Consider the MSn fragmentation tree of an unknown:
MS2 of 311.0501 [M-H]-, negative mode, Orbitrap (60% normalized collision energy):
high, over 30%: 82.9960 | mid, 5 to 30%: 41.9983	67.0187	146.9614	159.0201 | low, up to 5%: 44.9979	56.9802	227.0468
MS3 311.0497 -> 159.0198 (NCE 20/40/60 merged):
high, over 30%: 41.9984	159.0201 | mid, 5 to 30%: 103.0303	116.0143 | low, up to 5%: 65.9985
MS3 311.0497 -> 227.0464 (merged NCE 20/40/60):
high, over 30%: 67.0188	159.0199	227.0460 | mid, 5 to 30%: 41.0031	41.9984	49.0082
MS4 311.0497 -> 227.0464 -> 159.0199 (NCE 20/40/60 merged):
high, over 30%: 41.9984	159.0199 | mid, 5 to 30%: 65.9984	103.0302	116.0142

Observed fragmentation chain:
C16H11N2O3S- -(C8H8OS)-> C8H3N2O2-
C16H11N2O3S- -(C4H4S)-> C12H7N2O3- -(C4H4O)-> C8H3N2O2-
- Composition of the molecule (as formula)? C16H12N2O3S
- Candidate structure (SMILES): c1(NC(=O)c2cccs2)ccc(NC(=O)c2ccco2)cc1
- What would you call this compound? N-{4-[(2-thienylcarbonyl)amino]phenyl}-2-furamide
